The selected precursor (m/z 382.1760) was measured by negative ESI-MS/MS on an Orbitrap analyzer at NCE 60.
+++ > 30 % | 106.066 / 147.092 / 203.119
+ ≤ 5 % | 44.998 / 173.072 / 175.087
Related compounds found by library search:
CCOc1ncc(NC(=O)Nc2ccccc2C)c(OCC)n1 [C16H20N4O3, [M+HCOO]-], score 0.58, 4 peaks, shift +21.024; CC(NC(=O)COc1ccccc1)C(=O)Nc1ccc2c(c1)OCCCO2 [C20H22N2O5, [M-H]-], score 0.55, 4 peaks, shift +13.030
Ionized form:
[M+HCOO]-
What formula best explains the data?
C20H23N3O2
Fragment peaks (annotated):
203.119 C12H15N2O-, 173.072 C10H9N2O-, 147.092 C9H11N2-, 106.066 C7H8N-
Functional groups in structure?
amide; urea; benzene ring
Tentative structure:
CCC(=O)N1CCCc2ccc(NC(=O)Nc3cccc(C)c3)cc21
